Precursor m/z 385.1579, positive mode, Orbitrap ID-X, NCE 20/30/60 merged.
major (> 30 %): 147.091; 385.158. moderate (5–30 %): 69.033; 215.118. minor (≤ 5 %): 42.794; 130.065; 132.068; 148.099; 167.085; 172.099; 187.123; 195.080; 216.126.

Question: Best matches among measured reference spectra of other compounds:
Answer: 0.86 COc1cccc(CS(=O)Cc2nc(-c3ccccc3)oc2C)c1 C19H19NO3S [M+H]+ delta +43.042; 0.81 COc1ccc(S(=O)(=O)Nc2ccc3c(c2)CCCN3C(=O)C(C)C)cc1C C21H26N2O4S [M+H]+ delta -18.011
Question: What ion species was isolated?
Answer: [M+H]+
Question: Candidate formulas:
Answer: C21H24N2O3S (-0.4 ppm), C19H26FO5P (+1.1 ppm), C17H28F3O2PS (+1.7 ppm), C17H27ClF2O5 (-2.3 ppm), C15H26ClF5O3 (+4.1 ppm); 55 CHNOPSFCl formulas within 5 ppm
Question: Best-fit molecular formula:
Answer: C21H24N2O3S
Question: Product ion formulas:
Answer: 215.118 C13H15N2O+, 187.123 C12H15N2+, 147.091 C9H11N2+, 69.033 C4H5O+
Question: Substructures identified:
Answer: amide; aniline nitrogen; sulfonamide; benzene ring
Question: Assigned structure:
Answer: Cc1ccc(S(=O)(=O)Nc2ccc3c(c2)CCCN3C(=O)C2CC2)cc1C
